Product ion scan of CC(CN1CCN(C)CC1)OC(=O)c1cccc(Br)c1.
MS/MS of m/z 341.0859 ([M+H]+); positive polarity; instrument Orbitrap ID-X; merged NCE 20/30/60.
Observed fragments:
341.086 999 C15H22BrN2O2+
141.138 770 C8H17N2+
182.944 744 C7H4BrO+
240.986 431 C10H10BrO2+
70.065 392 C4H8N+
98.096 215 C6H12N+
56.049 63 C3H6N+
98.084 63 C5H10N2+
172.959 58 C6H6BrO+
42.034 51 C2H4N+
58.065 48 C3H8N+
84.080 29 C5H10N+
